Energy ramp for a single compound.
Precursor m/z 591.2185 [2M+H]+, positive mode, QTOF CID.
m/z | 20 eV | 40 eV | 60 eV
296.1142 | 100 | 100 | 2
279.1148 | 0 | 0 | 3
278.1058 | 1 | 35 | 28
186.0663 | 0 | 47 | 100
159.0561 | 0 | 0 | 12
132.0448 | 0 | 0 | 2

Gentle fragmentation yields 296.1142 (C15H14N5O2+) as the main ion, while stronger fragmentation makes 186.0663 (C10H8N3O+) the main ion.
1. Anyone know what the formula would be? C15H13N5O2
2. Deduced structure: Cc1cc(C(=O)Nc2cnccc2O)ccc1-n1cncn1
